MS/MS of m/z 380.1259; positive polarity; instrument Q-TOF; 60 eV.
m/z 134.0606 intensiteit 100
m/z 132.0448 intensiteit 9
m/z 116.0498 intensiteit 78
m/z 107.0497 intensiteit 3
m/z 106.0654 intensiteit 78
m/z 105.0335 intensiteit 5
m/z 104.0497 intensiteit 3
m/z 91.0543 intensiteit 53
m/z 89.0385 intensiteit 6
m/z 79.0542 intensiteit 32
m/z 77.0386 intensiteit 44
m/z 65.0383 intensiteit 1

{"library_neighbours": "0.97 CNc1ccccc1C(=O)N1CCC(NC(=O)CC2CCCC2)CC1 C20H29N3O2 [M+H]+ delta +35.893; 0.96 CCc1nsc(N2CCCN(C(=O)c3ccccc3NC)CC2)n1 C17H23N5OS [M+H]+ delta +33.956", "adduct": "[M+H]+", "neutral_mass": "379.1177", "formula": "C15H20F3N3O3S", "fragments": "134.0606 C8H8NO+, 132.0448 C8H6NO+, 116.0498 C8H6N+, 106.0654 C7H8N+, 91.0543 C7H7+, 89.0385 C7H5+, 79.0542 C6H7+, 77.0386 C6H5+", "diagnostic_ions": "105.0335 = benzoyl, 77.0386 = phenyl", "name": "(3S,4S)-N,N-dimethyl-1-[2-(methylamino)benzoyl]-4-(trifluoromethyl)pyrrolidine-3-sulfonamide", "smiles": "CNc1ccccc1C(=O)N1CC(C(F)(F)F)C(S(=O)(=O)N(C)C)C1"}
